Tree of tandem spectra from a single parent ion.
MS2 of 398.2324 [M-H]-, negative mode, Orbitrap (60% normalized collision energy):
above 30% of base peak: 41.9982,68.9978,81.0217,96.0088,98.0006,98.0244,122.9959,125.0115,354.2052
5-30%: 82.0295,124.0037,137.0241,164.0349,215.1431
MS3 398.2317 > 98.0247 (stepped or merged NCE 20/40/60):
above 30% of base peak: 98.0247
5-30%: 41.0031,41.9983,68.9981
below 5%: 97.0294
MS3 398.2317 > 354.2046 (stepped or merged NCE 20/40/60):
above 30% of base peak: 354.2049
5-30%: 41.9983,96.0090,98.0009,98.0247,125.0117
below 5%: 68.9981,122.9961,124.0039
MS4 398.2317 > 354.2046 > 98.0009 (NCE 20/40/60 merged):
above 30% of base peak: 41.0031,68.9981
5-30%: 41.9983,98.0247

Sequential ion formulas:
C24H32NO4- -(C20H28O2)-> C4H4NO2-
1. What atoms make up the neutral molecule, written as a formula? C24H33NO4
2. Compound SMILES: O=C1NC(C(C)O)C(=O)C1=C(O)C1(C)C(C=CC=CC)C=CC2CC(C)CCC21
3. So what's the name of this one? Altersetin
